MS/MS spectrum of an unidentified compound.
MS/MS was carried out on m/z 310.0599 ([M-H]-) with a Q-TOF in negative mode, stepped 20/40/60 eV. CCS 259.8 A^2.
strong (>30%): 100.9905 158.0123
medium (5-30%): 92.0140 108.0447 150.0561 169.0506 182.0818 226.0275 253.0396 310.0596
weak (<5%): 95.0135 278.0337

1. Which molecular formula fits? C13H14ClN3O4
2. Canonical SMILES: COC(=O)c1cc(CN(C)C(=O)c2[nH]ncc2Cl)oc1C
